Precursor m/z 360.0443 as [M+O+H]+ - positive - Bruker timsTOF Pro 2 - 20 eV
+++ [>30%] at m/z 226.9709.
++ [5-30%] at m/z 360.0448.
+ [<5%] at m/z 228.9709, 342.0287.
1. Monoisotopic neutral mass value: 343.0419
2. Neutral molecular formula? C14H18BrNO4
3. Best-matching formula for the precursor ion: C14H19BrNO5+
4. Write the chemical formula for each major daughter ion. 226.9709 C9H8BrO2+
5. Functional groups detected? alcohol, tertiary amine, benzene ring, pyrrolidine, aryl bromide
6. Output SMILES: OCC1CN(Cc2cc3c(cc2Br)OCCO3)CC1O
7. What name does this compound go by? 1-[(7-bromo-2,3-dihydro-1,4-benzodioxin-6-yl)methyl]-4-(hydroxymethyl)pyrrolidin-3-ol
